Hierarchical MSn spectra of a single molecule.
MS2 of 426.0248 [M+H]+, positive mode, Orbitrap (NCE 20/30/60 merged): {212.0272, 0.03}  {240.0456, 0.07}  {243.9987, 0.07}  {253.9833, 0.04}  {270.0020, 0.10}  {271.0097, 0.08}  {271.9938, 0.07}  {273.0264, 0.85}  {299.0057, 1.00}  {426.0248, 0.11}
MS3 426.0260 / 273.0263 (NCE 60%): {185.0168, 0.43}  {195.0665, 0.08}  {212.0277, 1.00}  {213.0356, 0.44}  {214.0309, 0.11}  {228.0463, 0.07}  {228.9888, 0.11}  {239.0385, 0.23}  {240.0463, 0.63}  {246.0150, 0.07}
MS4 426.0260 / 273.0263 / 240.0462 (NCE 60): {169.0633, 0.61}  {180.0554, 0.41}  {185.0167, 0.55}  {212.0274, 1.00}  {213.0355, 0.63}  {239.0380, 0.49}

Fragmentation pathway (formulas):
C19H13ClN5OS2+, minus C7H4ClNO gives C12H9N4S2+, minus HS gives C12H8N4S+
1. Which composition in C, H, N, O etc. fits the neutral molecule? C19H12ClN5OS2
2. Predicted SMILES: N#Cc1c(N)nc2sc(C(=O)Nc3ccc(Cl)cc3)c(N)c2c1-c1cccs1
